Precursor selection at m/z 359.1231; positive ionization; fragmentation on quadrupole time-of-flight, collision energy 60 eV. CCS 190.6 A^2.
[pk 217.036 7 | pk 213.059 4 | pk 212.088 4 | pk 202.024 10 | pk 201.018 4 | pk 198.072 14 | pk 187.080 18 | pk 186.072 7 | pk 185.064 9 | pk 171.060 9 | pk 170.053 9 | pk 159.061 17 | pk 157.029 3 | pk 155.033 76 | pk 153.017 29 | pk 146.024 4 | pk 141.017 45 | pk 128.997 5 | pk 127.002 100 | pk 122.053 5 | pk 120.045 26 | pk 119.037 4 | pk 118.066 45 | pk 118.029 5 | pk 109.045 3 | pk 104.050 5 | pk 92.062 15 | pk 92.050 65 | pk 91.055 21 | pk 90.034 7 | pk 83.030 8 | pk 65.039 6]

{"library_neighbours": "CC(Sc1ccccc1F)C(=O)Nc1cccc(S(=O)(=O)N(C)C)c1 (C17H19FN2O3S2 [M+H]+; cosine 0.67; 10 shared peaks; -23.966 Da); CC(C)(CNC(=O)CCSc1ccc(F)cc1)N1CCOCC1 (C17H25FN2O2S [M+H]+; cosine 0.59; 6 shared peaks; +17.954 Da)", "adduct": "[M+H]+", "candidate_formulas": "C13H25Cl2FN4S (-0.8 ppm), C19H19FN2O2S (+1.9 ppm), C18H24ClFO2S (-3.2 ppm); 103 CHNOPSFCl formulas within 10 ppm", "formula": "C19H19FN2O2S", "rdbe": "11", "smiles": "O=C(CCSc1ccccc1F)Nc1cccc(C(=O)NC2CC2)c1"}
